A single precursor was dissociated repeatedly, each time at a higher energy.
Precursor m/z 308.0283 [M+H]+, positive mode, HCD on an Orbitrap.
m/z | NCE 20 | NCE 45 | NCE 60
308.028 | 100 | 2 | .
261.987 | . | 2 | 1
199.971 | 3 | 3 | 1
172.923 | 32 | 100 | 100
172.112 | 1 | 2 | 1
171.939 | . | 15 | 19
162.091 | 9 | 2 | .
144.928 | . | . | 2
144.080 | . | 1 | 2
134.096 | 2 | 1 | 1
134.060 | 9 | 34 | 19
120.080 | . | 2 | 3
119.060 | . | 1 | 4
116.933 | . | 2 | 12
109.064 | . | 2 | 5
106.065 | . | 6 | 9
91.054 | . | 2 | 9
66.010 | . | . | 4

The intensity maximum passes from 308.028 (C14H15BrNO2+) at low energy to 172.923 (C5H2BrO2+) at high energy.
FORMULA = C14H14BrNO2
SMILES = CCN(C(=O)c1ccc(Br)o1)c1cccc(C)c1
NAME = 5-bromo-N-ethyl-N-(3-methylphenyl)-2-furamide
